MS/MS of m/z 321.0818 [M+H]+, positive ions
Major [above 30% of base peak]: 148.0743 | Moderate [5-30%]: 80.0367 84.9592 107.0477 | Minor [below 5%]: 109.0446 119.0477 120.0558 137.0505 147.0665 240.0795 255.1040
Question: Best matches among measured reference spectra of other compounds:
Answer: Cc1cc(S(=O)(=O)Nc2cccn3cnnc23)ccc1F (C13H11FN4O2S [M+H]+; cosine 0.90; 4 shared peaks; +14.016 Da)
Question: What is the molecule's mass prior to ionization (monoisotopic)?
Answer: 320.0743
Question: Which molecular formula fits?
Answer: C14H13FN4O2S
Question: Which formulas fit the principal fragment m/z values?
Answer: 148.0743 C7H8N4+, 147.0665 C7H7N4+
Question: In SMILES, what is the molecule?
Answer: c1cc(S(=O)(=O)Nc2cccn3nc(C)nc23)cc(C)c1F
Question: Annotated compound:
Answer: 4-FLUORO-3-METHYL-N-{2-METHYL-[1,2,4]TRIAZOLO[1,5-A]PYRIDIN-8-YL}BENZENE-1-SULFONAMIDE
Question: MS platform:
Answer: Orbitrap ID-X
Question: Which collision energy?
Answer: NCE 60%
